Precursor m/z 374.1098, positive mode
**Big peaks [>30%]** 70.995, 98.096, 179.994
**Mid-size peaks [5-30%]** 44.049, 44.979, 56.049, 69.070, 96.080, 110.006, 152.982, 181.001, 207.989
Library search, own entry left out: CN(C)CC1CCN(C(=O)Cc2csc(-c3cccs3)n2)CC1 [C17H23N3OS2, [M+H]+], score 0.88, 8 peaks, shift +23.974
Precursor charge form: [M+H]+
Possible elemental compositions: C17H19N5OS2 (-1.6 ppm), C16H18ClF6N (-1.8 ppm), C15H19NO10 (+4.4 ppm); 62 CHNOPSFCl formulas within 5 ppm
Assigned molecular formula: C17H19N5OS2
Major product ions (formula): 207.989 C9H6NOS2+, 181.001 C8H7NS2+, 179.994 C8H6NS2+, 110.006 C5H4NS+, 98.096 C6H12N+, 69.070 C5H9+, 56.049 C3H6N+, 44.049 C2H6N+
What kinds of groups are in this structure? amide; piperidine; thiophene; thiazole
Resolved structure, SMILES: c1(-c2nc(CC(=O)N3CCC(Cn4ccnn4)CC3)cs2)cccs1
Instrument: Orbitrap ID-X
Which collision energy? NCE 60%
